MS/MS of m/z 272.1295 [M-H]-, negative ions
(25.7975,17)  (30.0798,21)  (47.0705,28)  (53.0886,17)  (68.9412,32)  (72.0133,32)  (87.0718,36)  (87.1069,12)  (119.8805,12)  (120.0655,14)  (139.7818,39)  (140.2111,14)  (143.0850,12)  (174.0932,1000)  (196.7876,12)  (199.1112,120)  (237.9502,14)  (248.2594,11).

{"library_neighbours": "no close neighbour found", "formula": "C16H19NO3", "smiles": "O=C(O)C1CCN(C(=O)c2ccc3c(c2)CCCC3)C1", "instrument": "Bruker timsTOF Pro 2", "collision_energy": "40 eV"}
